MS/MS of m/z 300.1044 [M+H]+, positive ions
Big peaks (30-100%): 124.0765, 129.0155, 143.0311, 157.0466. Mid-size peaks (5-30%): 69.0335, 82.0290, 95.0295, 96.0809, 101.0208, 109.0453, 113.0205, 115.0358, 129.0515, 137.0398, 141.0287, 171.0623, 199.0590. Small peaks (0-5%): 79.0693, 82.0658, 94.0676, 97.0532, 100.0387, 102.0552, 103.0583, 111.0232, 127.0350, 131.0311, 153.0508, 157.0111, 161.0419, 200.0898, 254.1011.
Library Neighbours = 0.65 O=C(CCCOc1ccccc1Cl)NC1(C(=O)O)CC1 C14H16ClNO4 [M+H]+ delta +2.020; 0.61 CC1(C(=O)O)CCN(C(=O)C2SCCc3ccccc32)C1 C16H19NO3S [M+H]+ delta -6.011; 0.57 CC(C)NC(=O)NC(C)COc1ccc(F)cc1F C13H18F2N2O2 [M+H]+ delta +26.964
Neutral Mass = 299.0969
Formula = C14H15F2NO4
Groups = carboxylic acid, amide, benzene ring, aryl fluoride
Smiles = O=C(CCCOc1ccc(F)cc1F)NC1(C(=O)O)CC1
Instrument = Bruker timsTOF Pro 2
Collision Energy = 40 eV
Ccs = 165.8
